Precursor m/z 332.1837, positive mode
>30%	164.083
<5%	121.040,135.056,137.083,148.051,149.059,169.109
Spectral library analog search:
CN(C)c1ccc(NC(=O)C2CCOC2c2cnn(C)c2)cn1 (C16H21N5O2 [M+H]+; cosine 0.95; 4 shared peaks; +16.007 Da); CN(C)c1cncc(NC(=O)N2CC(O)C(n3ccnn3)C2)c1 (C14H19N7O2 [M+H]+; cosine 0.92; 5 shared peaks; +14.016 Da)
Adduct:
[M+H]+
Mass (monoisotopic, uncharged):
331.1757
Give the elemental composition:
C15H21N7O2
Fragment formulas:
164.083 C8H10N3O+, 148.051 C7H6N3O+
Assigned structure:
COC1CN(C(=O)Nc2cncc(N(C)C)c2)CC1c1c[nH]nn1
MS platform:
Bruker timsTOF Pro 2
CE:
40 eV
Collision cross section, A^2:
188.1
